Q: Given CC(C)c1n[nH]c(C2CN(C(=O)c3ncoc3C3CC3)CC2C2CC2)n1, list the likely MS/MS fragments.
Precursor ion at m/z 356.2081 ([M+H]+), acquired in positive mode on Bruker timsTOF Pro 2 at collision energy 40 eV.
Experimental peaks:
Big peaks [>30%] at m/z 108.0450 [C6H6NO+] 136.0400 [C7H6NO2+].
Mid-size peaks [5-30%] at m/z 80.0500 [C5H6N+] 112.0878 [C5H10N3+] 192.1504 [C11H18N3+] 204.1506 [C12H18N3+].
Small peaks [<5%] at m/z 138.1038 [C7H12N3+] 150.1030 [C8H12N3+].
Ion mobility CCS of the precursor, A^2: 187.0
